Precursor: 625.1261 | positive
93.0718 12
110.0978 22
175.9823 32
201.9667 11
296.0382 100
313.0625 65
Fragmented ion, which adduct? [2M+H]+
State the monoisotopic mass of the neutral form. 312.0586
Elemental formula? C12H17BrN4O
Q: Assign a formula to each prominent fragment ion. 296.0382 C12H15BrN3O+; 175.9823 C4H7BrN3+; 110.0978 C7H12N+; 93.0718 C7H9+
Molecular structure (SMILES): NC1CC2CC(C(=O)NCc3[nH]ncc3Br)CC12
MS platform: Bruker timsTOF Pro 2
Which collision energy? 20/40/60 eV combined
CCS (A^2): 243.1
